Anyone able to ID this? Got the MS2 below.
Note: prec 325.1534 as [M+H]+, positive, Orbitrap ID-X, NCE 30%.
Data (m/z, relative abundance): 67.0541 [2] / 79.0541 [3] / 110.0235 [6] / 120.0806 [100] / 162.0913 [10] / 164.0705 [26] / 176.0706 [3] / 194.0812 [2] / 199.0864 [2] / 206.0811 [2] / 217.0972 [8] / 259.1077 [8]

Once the [M+H]+ adduct is accounted for, M = 325.1534 - 1.0073 = 324.1461 Da.
Neutral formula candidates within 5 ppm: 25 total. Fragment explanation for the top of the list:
C13H21N6O2P -0.7 ppm, 93%
C12H17FN8O2 +0.8 ppm, 93%
C19H20N2O3 -3.9 ppm, 100%
Preferred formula C19H20N2O3 -- -3.9 ppm, RDBE 11, strongest fragment support.
Diagnostic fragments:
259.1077 C14H15N2O3+, loss of C5H6
217.0972 C12H13N2O2+, loss of C7H8O
164.0705 C9H10NO2+, loss of C10H11NO
162.0913 C10H12NO+, loss of C9H9NO2
120.0806 C8H10N+, loss of C11H11NO3
The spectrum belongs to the C19H20N2O3 compound CC(=O)N(CN1C(=O)C2C3C=CC(C3)C2C1=O)c1ccc(C)cc1.
